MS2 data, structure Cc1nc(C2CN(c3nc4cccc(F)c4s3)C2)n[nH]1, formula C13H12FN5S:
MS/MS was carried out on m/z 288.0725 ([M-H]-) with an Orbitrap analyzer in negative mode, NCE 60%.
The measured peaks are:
strong (>30%): 108.056 [C5H6N3-] 166.013 [C8H5FNS-]
medium (5-30%): 57.975 96.056 [C4H6N3-] 147.002 [C7H3N2S-] 151.997 [C7H3FNS-] 166.000 [C7H3FN2S-] 167.008 [C7H4FN2S-] 193.023 [C9H6FN2S-]
weak (<5%): 120.025 135.036 145.994
